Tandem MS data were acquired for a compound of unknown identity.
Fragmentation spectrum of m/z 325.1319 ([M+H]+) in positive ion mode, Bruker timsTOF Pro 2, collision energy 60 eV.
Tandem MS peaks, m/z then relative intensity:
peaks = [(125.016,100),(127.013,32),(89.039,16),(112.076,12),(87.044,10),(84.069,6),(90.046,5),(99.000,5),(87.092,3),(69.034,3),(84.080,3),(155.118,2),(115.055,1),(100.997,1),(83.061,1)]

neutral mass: 324.1241
precursor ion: C16H22ClN2O3+
fragments: 125.016 C7H6Cl+, 112.076 C6H10NO+, 89.039 C7H5+, 87.044 C4H7O2+, 84.069 C4H8N2+
diagnostic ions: 125.016 = chlorobenzyl
formula: C16H21ClN2O3
rdbe: 7
groups: carboxylic acid, amide, tertiary amine, benzene ring, piperazine, aryl chloride
smiles: O=C(O)CCCN1CCN(C(=O)Cc2ccccc2Cl)CC1
